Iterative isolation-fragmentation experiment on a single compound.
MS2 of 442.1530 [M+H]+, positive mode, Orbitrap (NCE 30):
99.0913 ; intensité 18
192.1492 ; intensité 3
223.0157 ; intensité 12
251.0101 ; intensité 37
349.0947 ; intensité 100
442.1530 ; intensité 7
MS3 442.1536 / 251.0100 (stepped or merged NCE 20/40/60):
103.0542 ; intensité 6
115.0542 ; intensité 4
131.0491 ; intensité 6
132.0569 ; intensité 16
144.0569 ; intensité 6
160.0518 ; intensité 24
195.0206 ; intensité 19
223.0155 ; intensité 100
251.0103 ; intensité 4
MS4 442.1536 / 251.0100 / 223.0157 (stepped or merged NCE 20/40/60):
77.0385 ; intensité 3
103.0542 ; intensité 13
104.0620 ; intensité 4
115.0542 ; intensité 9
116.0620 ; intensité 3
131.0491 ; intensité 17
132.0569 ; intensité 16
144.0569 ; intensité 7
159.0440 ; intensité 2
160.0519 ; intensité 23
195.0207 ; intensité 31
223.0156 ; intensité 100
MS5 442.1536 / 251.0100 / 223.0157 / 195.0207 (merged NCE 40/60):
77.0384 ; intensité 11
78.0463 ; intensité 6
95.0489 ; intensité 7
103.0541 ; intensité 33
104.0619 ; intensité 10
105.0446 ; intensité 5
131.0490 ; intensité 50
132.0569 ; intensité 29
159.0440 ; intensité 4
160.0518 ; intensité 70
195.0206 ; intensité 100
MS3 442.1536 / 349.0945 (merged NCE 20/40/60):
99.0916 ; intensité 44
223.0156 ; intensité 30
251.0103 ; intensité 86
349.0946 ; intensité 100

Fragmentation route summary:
C23H25ClN3O4+, minus C11H17N3 gives C12H8ClO4+, minus CO gives C11H8ClO3+, minus CO gives C10H8ClO2+
C23H25ClN3O4+, minus C6H7N gives C17H18ClN2O4+
Question: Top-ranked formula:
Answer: C23H24ClN3O4
Question: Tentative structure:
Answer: O=C(Cc1c(C)c2cc(Cl)c(O)cc2oc1=O)N1CCN(CCc2ccccn2)CC1
